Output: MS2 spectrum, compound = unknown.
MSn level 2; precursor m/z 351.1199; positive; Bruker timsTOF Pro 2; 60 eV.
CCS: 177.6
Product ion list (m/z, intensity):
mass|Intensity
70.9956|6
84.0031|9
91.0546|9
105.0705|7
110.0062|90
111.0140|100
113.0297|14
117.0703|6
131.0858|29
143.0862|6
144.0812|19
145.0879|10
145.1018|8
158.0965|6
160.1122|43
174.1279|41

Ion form [M+H]+; neutral M computed as 351.1199 - 1.0073 = 350.1126.
Accurate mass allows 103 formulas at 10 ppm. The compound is C17H22N2O2S2 (+1.0 ppm, 8 rings plus double bonds).
Top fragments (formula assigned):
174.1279 C12H16N+, loss of C5H7NO2S2
160.1122 C11H14N+, loss of C6H9NO2S2
144.0812 C10H10N+, loss of C7H13NO2S2
131.0858 C10H11+, loss of C7H12N2O2S2
113.0297 C5H7NS+, loss of C12H16NO2S
111.0140 C5H5NS+, loss of C12H18NO2S
110.0062 C5H4NS+, loss of C12H19NO2S
Structural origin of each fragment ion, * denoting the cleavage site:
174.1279 *CN1Cc2ccccc2C(C)(C)C1
160.1122 *N1Cc2ccccc2C(C)(C)C1
113.0297 *Cc1csc(C*)n1
111.0140 *Cc1csc(C*)n1
Answer: C17H22N2O2S2, CC1(C)CN(Cc2csc(CS(C)(=O)=O)n2)Cc2ccccc21
